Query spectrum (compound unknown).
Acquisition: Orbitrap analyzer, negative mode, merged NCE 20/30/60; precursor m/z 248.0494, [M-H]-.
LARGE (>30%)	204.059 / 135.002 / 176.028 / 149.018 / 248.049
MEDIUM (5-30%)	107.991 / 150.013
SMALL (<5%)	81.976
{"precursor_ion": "C11H10N3O2S-", "neutral_losses": "CO2 (carbon dioxide) to 204.059", "formula": "C11H11N3O2S", "rdbe": "8", "groups": "carboxylic acid, aniline nitrogen, pyrrolidine, thiophene, pyrimidine", "smiles": "O=C(O)C1CCCN1c1ncnc2sccc12"}
